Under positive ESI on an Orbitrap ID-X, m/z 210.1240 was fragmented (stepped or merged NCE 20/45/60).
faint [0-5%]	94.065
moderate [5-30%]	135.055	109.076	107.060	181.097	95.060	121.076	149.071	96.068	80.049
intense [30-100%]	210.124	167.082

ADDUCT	[M+H]+
FORMULA	C10H15N3O2
SMILES	COC(=O)C1CNCC1c1cncn1C
